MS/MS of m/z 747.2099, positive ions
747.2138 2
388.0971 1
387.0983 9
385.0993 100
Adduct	[2M+Na]+
Formula	C18H19FN2O3S
Instrument	Bruker timsTOF Pro 2
Collision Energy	20 eV
Ccs	259.7
